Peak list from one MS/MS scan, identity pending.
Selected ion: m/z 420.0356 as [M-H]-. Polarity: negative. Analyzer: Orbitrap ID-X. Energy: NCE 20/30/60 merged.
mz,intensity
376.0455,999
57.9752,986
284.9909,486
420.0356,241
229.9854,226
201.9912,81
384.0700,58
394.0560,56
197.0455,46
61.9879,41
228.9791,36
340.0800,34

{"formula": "C22H15NO4S2", "name": "Leukadherin-1", "smiles": "O=C(O)c1ccc(-c2ccc(C=C3SC(=S)N(Cc4ccccc4)C3=O)o2)cc1"}
